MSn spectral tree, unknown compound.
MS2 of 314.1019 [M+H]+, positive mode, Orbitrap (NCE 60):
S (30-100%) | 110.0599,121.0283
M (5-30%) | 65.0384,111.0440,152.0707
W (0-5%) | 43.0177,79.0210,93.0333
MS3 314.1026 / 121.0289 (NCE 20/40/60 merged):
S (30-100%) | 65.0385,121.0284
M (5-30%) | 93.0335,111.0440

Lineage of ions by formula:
C17H16NO5+, minus C10H11NO3 gives C7H5O2+
- Formula: C17H15NO5
- Give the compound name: Parcetasal
- Deduced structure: CC(=O)Nc1ccc(OC2(C)OC(=O)c3ccccc3O2)cc1
